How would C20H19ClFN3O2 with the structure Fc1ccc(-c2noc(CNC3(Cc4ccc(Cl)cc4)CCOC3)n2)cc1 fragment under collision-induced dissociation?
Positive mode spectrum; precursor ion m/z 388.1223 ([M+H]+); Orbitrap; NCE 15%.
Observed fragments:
224.0837 999
177.0465 708
194.0723 405
125.0152 146
195.0570 120
137.0509 100
388.1219 89
151.0307 39
165.0459 27
